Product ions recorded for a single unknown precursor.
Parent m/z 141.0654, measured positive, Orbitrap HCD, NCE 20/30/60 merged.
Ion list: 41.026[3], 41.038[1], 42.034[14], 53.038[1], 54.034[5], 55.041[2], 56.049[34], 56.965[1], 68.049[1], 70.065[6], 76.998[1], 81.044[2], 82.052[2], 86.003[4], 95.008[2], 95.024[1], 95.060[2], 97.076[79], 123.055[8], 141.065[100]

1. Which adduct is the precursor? [M+H]+
2. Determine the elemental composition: C6H8N2O2
3. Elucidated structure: Cc1cnn(C)c1C(=O)O
